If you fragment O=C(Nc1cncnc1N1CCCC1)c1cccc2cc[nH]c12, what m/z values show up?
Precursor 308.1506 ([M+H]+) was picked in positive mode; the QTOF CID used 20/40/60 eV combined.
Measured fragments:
{"m_z": [77.0388, 89.0387, 96.0559, 105.0339, 116.0499, 123.0668, 135.0671, 136.0768, 144.0448, 149.0464, 165.1140, 191.0932, 237.0771, 308.1513], "height": [27, 34, 43, 57, 237, 127, 25, 20, 245, 55, 754, 154, 20, 1000], "ann": ["C6H5+", "", "C4H6N3+", "C7H5O+", "C8H6N+", "C5H7N4+", "C6H7N4+", "", "C9H6NO+", "C6H5N4O+", "C8H13N4+", "C9H11N4O+", "C13H9N4O+", "C17H18N5O+"]}
CCS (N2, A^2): 176.8
